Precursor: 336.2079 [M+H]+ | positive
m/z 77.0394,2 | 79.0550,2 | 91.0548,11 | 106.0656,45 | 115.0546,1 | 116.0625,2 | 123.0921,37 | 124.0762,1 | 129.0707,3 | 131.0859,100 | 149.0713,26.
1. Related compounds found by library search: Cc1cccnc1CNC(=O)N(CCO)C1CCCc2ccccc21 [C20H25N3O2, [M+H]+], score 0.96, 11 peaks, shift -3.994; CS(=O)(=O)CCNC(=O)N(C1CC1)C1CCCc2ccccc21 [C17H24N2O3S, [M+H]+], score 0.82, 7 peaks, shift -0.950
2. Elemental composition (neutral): C21H25N3O
3. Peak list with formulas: 131.0859 C10H11+; 123.0921 C7H11N2+; 106.0656 C7H8N+
4. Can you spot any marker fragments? 91.0548 = benzyl/tropylium
5. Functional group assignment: urea, benzene ring, pyridine
6. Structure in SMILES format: Cc1cccc(CNC(=O)N(C2CC2)C2CCCc3ccccc32)n1
7. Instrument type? Bruker timsTOF Pro 2
8. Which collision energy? 40 eV
9. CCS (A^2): 180.3
